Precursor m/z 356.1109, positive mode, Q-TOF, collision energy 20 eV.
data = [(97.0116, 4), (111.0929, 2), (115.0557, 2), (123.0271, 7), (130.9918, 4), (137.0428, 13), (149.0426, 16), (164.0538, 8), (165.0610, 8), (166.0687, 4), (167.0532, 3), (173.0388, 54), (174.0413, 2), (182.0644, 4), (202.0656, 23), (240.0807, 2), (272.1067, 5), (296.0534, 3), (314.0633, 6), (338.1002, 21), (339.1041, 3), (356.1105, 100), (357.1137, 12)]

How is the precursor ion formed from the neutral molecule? [M+H]+
What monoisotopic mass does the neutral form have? 355.1024
What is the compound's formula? C15H21N3O3S2
Assign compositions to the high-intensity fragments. 338.1002 C15H20N3O2S2+; 149.0426 C9H9S+; 137.0428 C8H9S+
What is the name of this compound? (1-{[1-(propan-2-yl)-1H-pyrazol-4-yl]sulfonyl}-4-(thiophen-3-yl)pyrrolidin-3-yl)methanol
Top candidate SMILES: c1cscc1C1CN(S(=O)(=O)c2cnn(C(C)C)c2)CC1CO
